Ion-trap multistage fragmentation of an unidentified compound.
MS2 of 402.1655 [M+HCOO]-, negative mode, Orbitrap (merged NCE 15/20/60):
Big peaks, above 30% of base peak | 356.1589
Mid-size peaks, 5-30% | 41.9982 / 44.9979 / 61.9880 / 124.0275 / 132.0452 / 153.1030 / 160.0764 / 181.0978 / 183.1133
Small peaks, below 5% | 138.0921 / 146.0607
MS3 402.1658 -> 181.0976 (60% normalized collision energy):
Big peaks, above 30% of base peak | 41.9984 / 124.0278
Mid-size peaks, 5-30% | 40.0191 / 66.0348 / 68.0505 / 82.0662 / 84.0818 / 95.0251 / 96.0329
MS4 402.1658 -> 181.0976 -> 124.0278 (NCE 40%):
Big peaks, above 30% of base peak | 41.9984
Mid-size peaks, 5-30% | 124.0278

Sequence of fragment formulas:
C20H24N3O6- -(C11H11NO4)-> C9H13N2O2- -(C4H9)-> C5H4N2O2-
FORMULA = C19H23N3O4
CLASS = Pyrroloindoles
SMILES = CC(=O)N1c2ccccc2C2(O)CC3C(=O)NC(CC(C)C)C(=O)N3C12
NAME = Protubonine A
